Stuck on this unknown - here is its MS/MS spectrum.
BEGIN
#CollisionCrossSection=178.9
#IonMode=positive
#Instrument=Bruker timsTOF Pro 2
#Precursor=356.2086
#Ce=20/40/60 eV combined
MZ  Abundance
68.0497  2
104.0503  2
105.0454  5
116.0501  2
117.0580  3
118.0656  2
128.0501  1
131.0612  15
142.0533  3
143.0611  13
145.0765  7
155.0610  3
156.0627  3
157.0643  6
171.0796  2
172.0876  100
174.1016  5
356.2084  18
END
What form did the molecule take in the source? [M+H]+. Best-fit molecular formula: C19H25N5O2. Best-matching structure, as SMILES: Cn1cc(CN2CCN(C(=O)C3CCCO3)CC2)c(-c2cccnc2)n1.
